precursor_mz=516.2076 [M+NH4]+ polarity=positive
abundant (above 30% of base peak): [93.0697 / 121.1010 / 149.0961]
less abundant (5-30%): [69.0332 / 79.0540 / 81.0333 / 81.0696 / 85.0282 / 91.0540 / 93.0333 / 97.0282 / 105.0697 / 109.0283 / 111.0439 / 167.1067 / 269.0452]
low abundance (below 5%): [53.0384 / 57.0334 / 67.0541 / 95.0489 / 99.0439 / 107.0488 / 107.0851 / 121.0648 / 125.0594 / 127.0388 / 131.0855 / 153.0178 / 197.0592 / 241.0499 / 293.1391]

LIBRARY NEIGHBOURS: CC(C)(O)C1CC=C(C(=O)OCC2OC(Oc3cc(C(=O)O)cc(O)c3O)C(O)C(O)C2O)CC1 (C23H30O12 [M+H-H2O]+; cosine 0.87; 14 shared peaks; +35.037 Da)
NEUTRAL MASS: 498.1737
FORMULA: C23H30O12
FRAGMENTS: 149.0961 C10H13O+; 121.1010 C9H13+; 93.0697 C7H9+; 81.0333 C5H5O+; 79.0540 C6H7+
CLASS: Lipids and lipid-like molecules / Saccharolipids
GROUPS: carboxylic acid; ester; phenol; alcohol; glycoside; benzene ring
SMILES: CC(C)(O)C1CC=C(C(=O)OCC2OC(Oc3c(O)cc(C(=O)O)cc3O)C(O)C(O)C2O)CC1
MAIN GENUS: Eucalyptus
INSTRUMENT: Orbitrap ID-X
COLLISION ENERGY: 60% (normalized)
